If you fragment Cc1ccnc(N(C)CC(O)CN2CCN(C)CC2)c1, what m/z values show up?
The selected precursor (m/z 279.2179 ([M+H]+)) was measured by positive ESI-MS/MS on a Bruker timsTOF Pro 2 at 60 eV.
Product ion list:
92.0502 63 C6H6N+
94.0654 14 C6H8N+
107.0732 7 C7H9N+
108.0810 7 C7H10N+
121.0761 6 C7H9N2+
135.0922 100 C8H11N2+
145.0764 7 C9H9N2+
147.0920 9 C9H11N2+
Ion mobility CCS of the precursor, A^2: 164.2
